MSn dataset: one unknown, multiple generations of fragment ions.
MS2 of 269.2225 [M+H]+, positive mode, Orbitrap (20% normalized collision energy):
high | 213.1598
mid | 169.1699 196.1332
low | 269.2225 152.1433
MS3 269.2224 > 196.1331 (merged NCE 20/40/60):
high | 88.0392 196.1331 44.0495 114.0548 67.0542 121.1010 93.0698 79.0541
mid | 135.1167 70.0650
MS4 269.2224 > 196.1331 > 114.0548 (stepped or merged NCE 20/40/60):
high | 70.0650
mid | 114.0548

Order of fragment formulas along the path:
C15H29N2O2+ -(C4H11N)-> C11H18NO2+ -(C6H10)-> C5H8NO2+
formula: C15H28N2O2
smiles: CC(C)(C)OC(=O)N1CCCC2(CCCC(N)C2)C1
